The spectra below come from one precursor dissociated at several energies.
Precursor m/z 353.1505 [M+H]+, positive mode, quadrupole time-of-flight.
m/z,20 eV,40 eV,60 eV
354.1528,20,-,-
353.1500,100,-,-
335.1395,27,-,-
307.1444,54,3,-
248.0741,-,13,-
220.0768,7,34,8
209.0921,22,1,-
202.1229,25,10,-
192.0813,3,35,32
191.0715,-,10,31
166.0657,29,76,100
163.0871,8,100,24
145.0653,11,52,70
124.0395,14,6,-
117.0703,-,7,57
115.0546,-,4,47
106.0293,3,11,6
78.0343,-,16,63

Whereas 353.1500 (C20H21N2O4+) is the most intense fragment under gentle conditions, 166.0657 (C12H8N+) prevails under harsh ones.
Interpreted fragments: 335.1395 C20H19N2O3+, 307.1444 C19H19N2O2+, 209.0921 C10H13N2O3+, 202.1229 C13H16NO+, 166.0657 C12H8N+, 163.0871 C9H11N2O+, 145.0653 C10H9O+, 124.0395 C6H6NO2+. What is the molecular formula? C20H20N2O4. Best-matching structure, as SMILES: CCCN(C(=O)c1cc(C(=O)O)ccn1)C(C)c1cc2ccccc2o1.
